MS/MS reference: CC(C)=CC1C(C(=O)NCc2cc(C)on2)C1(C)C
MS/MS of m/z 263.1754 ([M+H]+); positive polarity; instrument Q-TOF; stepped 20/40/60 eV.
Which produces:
# mass/charge | intensity
79.055 | 18
81.071 | 48
93.070 | 9
95.086 | 11
96.045 | 21
109.066 | 7
109.102 | 11
113.072 | 14
123.118 | 100
139.051 | 26
151.112 | 67
263.177 | 15
